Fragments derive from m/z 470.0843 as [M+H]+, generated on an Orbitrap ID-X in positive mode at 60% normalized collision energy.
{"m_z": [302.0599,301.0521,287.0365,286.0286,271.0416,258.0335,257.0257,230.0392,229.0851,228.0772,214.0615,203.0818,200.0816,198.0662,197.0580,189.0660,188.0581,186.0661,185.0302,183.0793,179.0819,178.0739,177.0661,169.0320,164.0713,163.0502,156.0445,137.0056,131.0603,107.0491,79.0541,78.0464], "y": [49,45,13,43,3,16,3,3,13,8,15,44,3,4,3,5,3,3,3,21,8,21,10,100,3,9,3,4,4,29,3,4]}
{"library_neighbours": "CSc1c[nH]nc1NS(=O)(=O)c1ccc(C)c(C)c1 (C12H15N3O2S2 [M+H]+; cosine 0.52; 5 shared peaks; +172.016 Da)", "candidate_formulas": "C14H27Cl2FN3O5PS (0.0 ppm), C22H19N3O5S2 (+0.9 ppm), C13H22ClF6NO6S (+2.1 ppm), C20H24NO6PS2 (-2.6 ppm), C16H21FNO12P (-3.2 ppm); 192 CHNOPSFCl formulas within 5 ppm", "formula": "C22H19N3O5S2", "fragments": "179.0819 C9H11N2O2+; 178.0739 C9H10N2O2+; 177.0661 C9H9N2O2+; 169.0320 C8H9O2S+; 163.0502 C8H7N2O2+; 137.0056 C7H5OS+; 107.0491 C7H7O+; 78.0464 C6H6+", "groups": "sulfone; methoxy; nitrile; benzene ring; thiophene; imidazole", "smiles": "COc1cc2ncn(-c3cc(OCc4ccccc4S(C)(=O)=O)c(C#N)s3)c2cc1OC"}
